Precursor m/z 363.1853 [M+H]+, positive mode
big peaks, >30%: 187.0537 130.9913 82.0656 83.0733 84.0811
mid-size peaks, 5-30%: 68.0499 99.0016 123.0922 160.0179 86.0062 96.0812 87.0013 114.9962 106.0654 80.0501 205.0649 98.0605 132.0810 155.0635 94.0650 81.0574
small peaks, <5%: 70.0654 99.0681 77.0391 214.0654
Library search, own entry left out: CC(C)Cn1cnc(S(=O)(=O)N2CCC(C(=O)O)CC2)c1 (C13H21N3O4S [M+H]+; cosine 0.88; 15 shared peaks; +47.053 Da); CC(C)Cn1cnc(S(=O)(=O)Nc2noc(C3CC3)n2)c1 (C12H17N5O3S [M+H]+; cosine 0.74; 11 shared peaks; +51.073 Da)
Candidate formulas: C13H29F2N2O5P (-0.5 ppm), C18H26N4O2S (+1.0 ppm), C19H27N2O3P (+5.8 ppm), C14H22N10S (+8.5 ppm), C13H24F2N8S (-9.0 ppm); 61 CHNOPSFCl formulas within 10 ppm
Based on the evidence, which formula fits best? C18H26N4O2S
Structure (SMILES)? C(C(C)C)n1cnc(S(=O)(=O)N2CCCC(Nc3ccccc3)C2)c1
Identify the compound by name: 1-{[1-(2-methylpropyl)-1H-imidazol-4-yl]sulfonyl}-N-phenylpiperidin-3-amine
MS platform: Bruker timsTOF Pro 2
Energy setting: 60 eV
Collision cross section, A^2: 187.5
